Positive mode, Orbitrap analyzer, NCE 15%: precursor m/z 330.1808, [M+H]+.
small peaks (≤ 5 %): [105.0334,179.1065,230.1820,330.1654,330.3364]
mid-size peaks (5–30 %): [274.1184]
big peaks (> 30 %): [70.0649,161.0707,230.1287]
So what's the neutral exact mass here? 329.1739
Fragment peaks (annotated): 274.1184 C14H16N3O3+; 230.1287 C13H16N3O+; 161.0707 C9H9N2O+; 70.0649 C4H8N+
What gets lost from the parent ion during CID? C4H8 (butene) to 274.1184, C5H8O2 (a Boc group, as isobutene + CO2) to 230.1287
Diagnostic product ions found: 70.0649 = pyrrolinium (proline/pyrrolidine immonium)
From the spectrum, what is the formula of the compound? C18H23N3O3
Rings/DBs: 9
Groups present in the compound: carbamate, benzene ring, pyrrolidine
Can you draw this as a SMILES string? CC(C)(C)OC(=O)N1CCCC1Cc1nnc(-c2ccccc2)o1
